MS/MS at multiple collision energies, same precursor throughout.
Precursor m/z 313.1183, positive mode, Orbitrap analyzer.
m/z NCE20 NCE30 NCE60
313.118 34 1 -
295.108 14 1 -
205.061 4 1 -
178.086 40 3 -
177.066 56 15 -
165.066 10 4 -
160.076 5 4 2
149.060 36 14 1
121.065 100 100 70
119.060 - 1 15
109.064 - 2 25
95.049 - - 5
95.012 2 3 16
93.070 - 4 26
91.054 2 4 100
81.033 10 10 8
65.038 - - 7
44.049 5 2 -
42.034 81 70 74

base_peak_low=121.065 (C8H9O+); base_peak_high=91.054 (C7H7+)
1. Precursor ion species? [M+H]+
2. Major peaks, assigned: 295.108 C17H15N2O3+, 178.086 C10H12NO2+, 177.066 C9H9N2O2+, 149.060 C9H9O2+, 121.065 C8H9O+, 119.060 C7H7N2+, 109.064 C7H9O+, 93.070 C7H9+
3. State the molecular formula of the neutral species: C17H16N2O4
4. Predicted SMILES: Cc1ccccc1OCC(=O)NCc1cc(-c2ccco2)on1
